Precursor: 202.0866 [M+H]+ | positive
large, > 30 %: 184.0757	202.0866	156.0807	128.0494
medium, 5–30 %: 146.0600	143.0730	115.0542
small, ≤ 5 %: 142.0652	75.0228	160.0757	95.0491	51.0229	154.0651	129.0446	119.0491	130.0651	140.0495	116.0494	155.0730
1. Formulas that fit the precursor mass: C4H13ClFN5O (+0.3 ppm), C5H11N7S (-1.7 ppm), C12H11NO2 (+1.7 ppm), C7H14F3NS (-2.9 ppm), C9H12FNO3 (-4.0 ppm)
2. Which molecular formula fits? C12H11NO2
3. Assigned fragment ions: 184.0757 C12H10NO+, 156.0807 C11H10N+, 143.0730 C10H9N+, 142.0652 C10H8N+, 128.0494 C9H6N+
4. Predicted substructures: carboxylic acid, benzene ring, pyridine
5. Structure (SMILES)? O=C(O)CCc1ccc2ccccc2n1
6. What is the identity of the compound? 2-quinolinepropanoic acid
7. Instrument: Orbitrap ID-X, MSn scans merged into one pseudo-MS2
8. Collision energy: stepped or merged NCE 20/30/40/60
